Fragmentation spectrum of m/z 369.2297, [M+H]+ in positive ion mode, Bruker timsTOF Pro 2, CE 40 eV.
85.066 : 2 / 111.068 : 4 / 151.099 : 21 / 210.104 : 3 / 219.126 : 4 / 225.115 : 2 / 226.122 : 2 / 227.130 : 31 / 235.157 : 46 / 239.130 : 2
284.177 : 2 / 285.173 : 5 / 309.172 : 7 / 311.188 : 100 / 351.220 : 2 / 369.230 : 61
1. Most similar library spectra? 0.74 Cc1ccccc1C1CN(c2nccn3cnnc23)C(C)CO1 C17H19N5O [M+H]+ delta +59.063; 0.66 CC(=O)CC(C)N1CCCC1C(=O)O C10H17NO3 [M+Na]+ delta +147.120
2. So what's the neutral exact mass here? 368.2212
3. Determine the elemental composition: C21H28N4O2
4. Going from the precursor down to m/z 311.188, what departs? C3H6O
5. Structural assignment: Cc1ccccc1C1CN(c2nccc(NC3CCCOC3)n2)C(C)CO1
